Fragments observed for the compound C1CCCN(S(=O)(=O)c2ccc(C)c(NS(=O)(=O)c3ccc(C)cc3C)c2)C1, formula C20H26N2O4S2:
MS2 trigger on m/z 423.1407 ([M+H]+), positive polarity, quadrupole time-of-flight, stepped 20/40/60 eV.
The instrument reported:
30-100% | 84.081 [C5H10N+]; 423.141 [C20H27N2O4S2+]
5-30% | 91.054 [C7H7+]; 105.070 [C8H9+]; 125.042 [C7H9S+]; 153.037 [C8H9OS+]; 169.032 [C8H9O2S+]; 195.104; 274.090 [C15H16NO2S+]
0-5% | 77.039 [C6H5+]; 79.054; 86.096 [C5H12N+]; 104.050 [C7H6N+]; 107.080; 171.048 [C8H11O2S+]; 210.128
CCS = 195.0
